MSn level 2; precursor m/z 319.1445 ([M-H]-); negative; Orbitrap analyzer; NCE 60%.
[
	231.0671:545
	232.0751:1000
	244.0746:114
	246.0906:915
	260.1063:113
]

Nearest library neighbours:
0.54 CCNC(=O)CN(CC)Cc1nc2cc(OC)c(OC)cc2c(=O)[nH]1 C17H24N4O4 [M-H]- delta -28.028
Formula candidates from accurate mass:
C20H20N2O2 (-2.2 ppm), C13H17FN8O (+2.6 ppm), C13H25F4O2P (-3.3 ppm), C14H25ClF4O (-3.8 ppm); 16 CHNOPSFCl formulas within 5 ppm
Formula:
C20H20N2O2
Which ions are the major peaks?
246.0906 C17H12NO-, 232.0751 C16H10NO-, 231.0671 C16H9NO-
Key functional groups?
lactam, methoxy, benzene ring, indole
In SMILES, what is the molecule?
COc1cccc(-c2[nH]c3ccccc3c2C2CCC(=O)N2C)c1
